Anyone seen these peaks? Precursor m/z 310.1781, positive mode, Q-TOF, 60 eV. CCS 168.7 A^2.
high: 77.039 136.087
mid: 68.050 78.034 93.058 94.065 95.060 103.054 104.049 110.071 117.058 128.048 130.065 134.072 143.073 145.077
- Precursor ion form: [M+H]+
- State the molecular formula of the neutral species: C16H19N7
- SMILES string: Cc1nc2n(n1)CC(NCc1cn(-c3ccccc3)nn1)CC2
